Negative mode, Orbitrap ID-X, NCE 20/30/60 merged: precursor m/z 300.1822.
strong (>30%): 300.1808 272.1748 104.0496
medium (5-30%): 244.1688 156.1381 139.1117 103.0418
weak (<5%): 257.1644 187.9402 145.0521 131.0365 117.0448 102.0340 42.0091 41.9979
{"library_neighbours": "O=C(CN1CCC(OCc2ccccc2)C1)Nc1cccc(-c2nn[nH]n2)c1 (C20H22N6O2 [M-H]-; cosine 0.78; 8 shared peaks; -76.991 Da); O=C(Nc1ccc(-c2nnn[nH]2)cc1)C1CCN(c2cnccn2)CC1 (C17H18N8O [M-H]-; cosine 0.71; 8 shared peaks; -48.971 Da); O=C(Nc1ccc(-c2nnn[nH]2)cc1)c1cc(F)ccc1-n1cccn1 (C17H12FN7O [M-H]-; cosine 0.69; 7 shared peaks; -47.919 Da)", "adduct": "[M-H]-", "neutral_mass": "301.1903", "candidate_formulas": "C11H23F4N5 (+1.7 ppm), C15H27NO5 (+1.8 ppm), C16H23N5O (-2.6 ppm), C8H25ClFN9 (-3.6 ppm); 5 CHNOPSFCl formulas within 5 ppm", "formula": "C16H23N5O", "fragments": "104.0496 C7H6N-, 103.0418 C7H5N-", "diagnostic_ions": "41.9979 = cyanate", "smiles": "CC(CC(=O)Nc1ccccc1-c1nn[nH]n1)CC(C)(C)C"}
